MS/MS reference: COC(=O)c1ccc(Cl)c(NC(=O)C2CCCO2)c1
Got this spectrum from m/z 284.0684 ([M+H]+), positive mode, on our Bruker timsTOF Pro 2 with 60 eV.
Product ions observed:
# mz	I
71.049	100
77.039	5
90.034	35
98.999	4
107.013	17
107.071	3
118.029	5
123.994	12
125.004	5
126.011	12
135.044	5
143.073	5
152.972	4
153.981	10
154.006	12
163.039	5
169.007	5
170.058	3
